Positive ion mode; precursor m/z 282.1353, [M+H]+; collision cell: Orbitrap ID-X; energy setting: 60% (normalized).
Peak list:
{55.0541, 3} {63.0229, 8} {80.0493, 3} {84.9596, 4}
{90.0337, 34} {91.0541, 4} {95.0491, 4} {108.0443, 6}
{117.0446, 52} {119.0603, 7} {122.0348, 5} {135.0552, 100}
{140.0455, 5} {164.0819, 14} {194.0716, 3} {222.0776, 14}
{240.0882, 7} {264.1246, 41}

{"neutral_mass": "281.1277", "precursor_ion": "C15H16N5O+", "fragments": "264.1246 C15H14N5+; 222.0776 C12H8N5+; 135.0552 C7H7N2O+; 117.0446 C7H5N2+; 90.0337 C6H4N+", "neutral_losses": "H2O (water) to 264.1246", "formula": "C15H15N5O", "rdbe": "11", "groups": "amide, nitrile, pyridine, pyrazole", "smiles": "n1c(C(=O)Nc2cc3n(n2)CCCC3)ccc(C#N)c1C"}
